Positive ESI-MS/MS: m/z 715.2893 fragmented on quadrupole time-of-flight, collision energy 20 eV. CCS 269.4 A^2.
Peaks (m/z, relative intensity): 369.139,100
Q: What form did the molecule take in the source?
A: [2M+Na]+
Q: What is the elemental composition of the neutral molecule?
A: C19H20F2N2O2
